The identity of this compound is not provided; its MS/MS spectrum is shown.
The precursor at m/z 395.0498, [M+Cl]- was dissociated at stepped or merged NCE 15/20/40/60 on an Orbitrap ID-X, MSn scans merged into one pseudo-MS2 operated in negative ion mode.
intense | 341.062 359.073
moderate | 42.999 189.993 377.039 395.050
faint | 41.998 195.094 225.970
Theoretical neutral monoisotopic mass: 360.0815. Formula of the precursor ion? C14H19BCl3N2O4-. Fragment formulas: 359.073 C14H18BCl2N2O4-, 341.062 C14H16BCl2N2O3-, 42.999 BO2-. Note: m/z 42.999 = BO2-. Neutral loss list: ClH (hydrogen chloride) to 359.073. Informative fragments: 41.998 = cyanate. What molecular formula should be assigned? C14H19BCl2N2O4. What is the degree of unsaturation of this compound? 6. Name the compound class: Benzoic acids and derivatives. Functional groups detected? amide; benzene ring; aryl chloride. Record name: Ixazomib. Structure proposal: c1c(Cl)ccc(Cl)c1C(=O)NCC(=O)NC(CC(C)C)B(O)O.
